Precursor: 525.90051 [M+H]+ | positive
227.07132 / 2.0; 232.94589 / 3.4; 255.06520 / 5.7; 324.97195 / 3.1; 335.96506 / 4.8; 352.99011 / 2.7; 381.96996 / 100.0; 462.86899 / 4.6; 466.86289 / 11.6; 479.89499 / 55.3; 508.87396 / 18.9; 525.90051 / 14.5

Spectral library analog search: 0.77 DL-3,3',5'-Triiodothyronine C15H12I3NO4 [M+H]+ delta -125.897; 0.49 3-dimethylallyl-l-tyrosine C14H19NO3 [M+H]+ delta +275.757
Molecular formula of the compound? C15H13I2NO4
Functional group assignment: carboxylic acid, phenol, primary amine, benzene ring
Annotation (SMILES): NC(Cc1ccc(Oc2ccc(O)c(I)c2)c(I)c1)C(=O)O
Known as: 3,3'-Diiodo-L-thyronine
Source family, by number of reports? Hominidae
MS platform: Orbitrap ID-X
Which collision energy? 20% (normalized)
